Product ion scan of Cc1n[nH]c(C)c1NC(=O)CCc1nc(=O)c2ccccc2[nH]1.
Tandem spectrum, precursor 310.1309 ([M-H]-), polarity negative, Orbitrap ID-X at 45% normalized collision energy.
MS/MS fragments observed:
171.0555:100 199.0503:87[C11H7N2O2-] 173.0711:7 310.1301:5[C16H16N5O2-] 110.0717:3[C5H8N3-]
